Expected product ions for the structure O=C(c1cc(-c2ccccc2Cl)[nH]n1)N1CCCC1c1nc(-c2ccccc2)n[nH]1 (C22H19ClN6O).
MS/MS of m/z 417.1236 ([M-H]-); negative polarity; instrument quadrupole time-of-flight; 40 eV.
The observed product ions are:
productMz: [144.0562,177.0224,184.0880,196.0880,213.1147,220.0288,232.0279,272.0589,417.1248]
abundance: [57,698,193,999,688,908,47,62,79]
ann: ["C8H6N3-","C9H6ClN2-","C11H10N3-","C12H10N3-","C12H13N4-","C10H7ClN3O-","C11H7ClN3O-","C14H11ClN3O-","C22H18ClN6O-"]
